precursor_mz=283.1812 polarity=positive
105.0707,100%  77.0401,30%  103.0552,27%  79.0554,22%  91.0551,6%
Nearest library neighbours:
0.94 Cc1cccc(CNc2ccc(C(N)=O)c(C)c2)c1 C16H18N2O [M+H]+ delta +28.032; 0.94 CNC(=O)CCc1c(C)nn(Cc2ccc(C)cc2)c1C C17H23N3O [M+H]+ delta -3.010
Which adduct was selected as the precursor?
[M+H]+
Give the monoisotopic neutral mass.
282.1732
Candidate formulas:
C18H22N2O (+2.5 ppm), C16H27O2P (-3.3 ppm), C8H20F2N8O (+3.9 ppm), C17H27ClO (-4.0 ppm), C13H28FO3P (-7.4 ppm); 14 CHNOPSFCl formulas within 10 ppm
Best-fit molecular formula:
C18H22N2O
Interpreted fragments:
105.0707 C8H9+; 103.0552 C8H7+; 91.0551 C7H7+; 79.0554 C6H7+; 77.0401 C6H5+
Which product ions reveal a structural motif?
91.0551 = benzyl/tropylium; 77.0401 = phenyl
Suggested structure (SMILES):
Cc1ccccc1CN(C)C(=O)C(CN)c1ccccc1
Which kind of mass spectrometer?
Bruker timsTOF Pro 2
CE:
60 eV
CCS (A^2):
170.3
